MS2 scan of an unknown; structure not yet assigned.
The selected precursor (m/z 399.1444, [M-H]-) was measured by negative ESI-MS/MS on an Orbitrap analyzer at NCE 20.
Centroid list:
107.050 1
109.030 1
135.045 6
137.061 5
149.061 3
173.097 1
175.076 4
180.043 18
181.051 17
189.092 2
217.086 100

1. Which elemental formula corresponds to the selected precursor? C22H23O7-
2. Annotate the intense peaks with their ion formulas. 217.086 C13H13O3-; 181.051 C9H9O4-; 180.043 C9H8O4-
3. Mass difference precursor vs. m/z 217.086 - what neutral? C9H10O4
4. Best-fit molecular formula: C22H24O7
5. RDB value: 11
6. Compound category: Azaphilones
7. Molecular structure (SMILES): CC=CC1=CC2=C(CO1)C(=O)C(C)(OC(=O)c1c(C)cc(O)cc1OC)C(O)C2
8. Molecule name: Kasanosin C
